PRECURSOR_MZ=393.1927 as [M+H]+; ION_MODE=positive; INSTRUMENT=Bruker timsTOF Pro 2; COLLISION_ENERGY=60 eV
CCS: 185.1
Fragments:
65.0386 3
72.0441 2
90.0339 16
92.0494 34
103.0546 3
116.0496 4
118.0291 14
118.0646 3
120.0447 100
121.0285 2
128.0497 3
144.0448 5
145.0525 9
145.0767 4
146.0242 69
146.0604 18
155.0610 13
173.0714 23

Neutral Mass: 392.1848
Fragments: 173.0714 C10H9N2O+, 155.0610 C10H7N2+, 146.0604 C9H8NO+, 146.0242 C8H4NO2+, 120.0447 C7H6NO+, 118.0291 C7H4NO+, 92.0494 C6H6N+, 90.0339 C6H4N+
Formula: C22H24N4O3
Rdbe: 13
Groups: amide, benzene ring
Name: N,N-diethyl-4-[2-(3-methyl-4-oxo-3,4-dihydrophthalazin-1-yl)acetamido]benzamide
Smiles: CCN(CC)C(=O)c1ccc(NC(=O)Cc2nn(C)c(=O)c3ccccc23)cc1
